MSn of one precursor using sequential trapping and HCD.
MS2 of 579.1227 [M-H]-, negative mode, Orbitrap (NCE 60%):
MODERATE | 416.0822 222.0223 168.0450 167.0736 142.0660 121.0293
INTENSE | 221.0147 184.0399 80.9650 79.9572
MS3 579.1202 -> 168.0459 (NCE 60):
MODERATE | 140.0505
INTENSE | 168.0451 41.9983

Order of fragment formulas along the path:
C32H23N2O7S- -(C21H17NO6S)-> C11H6NO-
Formula: C32H24N2O7S
Smiles: COC(=O)c1ccc(C(=O)Nc2ccc(-c3ccc(C(=O)Nc4cccc5cccc(S(=O)(=O)O)c45)cc3)cc2)cc1
Name: DRI-C21045
